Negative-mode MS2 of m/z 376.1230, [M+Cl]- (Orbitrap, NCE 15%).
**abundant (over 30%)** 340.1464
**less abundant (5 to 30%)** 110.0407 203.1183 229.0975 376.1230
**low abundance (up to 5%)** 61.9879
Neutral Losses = ClH (hydrogen chloride) to 340.1464
Formula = C19H20FN3O2
Rdbe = 11
Smiles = CCC(=O)N1CCc2ccc(NC(=O)Nc3ccccc3F)cc2C1
